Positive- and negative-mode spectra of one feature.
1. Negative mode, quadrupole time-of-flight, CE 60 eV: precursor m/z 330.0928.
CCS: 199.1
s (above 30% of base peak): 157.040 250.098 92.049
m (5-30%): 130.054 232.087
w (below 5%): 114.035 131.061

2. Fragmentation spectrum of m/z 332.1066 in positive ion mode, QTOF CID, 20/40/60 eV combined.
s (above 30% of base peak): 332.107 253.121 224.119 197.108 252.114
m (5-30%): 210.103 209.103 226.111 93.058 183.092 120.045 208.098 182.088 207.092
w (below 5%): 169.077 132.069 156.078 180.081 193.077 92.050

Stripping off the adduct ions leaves 331.1001 from 330.0928 as [M-H]-, 331.0993 from 332.1066 as [M+H]+.
{"formula": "C16H17N3O3S", "fragments": "from the [M-H]- precursor, 250.098 C15H12N3O-; 232.087 C15H10N3-; 157.040 C9H5N2O-; 130.054 C8H6N2-; 92.049 C6H6N-", "smiles": "Cc1ccc(C(=O)Nc2cccc3c2CCN3S(C)(=O)=O)cn1"}
